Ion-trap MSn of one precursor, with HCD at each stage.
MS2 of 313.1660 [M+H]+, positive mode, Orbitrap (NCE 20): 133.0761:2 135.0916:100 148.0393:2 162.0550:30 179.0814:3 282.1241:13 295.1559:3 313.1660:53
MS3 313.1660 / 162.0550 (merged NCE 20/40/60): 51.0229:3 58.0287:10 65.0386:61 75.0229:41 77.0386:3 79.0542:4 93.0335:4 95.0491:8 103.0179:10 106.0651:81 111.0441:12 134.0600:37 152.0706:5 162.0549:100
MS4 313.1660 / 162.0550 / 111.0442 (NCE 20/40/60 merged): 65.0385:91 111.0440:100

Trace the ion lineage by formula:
C17H21N4O2+, minus C8H13N3 gives C9H8NO2+, minus C3HN gives C6H7O2+
1. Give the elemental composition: C17H20N4O2
2. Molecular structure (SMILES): CNC(=O)c1cccc(C(=O)N2CCCCC2c2ccn[nH]2)c1
